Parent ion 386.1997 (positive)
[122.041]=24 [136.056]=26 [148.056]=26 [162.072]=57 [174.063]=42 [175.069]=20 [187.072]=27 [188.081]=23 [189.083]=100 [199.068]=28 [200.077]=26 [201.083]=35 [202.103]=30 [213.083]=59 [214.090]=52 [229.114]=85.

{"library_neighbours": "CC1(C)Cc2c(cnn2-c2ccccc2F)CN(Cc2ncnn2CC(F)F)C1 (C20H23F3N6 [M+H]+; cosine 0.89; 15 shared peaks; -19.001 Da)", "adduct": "[M+H]+", "neutral_mass": "385.1914", "candidate_formulas": "C22H28ClN3O (+0.9 ppm), C14H32ClN5O3S (+2.6 ppm), C20H24FN5O2 (+2.6 ppm), C16H30ClF2N3O3 (-5.1 ppm), C17H34ClFNO3P (-6.4 ppm); 58 CHNOPSFCl formulas within 10 ppm", "formula": "C20H24FN5O2", "smiles": "COCc1noc(CN2Cc3cnn(-c4ccccc4F)c3CC(C)(C)C2)n1", "instrument": "Bruker timsTOF Pro 2", "collision_energy": "60 eV", "ccs": "192.1"}
